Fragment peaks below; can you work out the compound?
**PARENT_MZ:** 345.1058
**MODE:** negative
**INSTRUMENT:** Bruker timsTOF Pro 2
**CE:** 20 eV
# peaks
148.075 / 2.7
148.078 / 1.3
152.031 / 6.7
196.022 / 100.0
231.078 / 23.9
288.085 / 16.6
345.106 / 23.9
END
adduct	[M-H]-
formula	C18H16F2N2O3
groups	amide; benzene ring; aryl fluoride
smiles	C(=O)(CNC(=O)c1ccc(F)c(F)c1)N(C)c1ccc2c(c1)CCO2
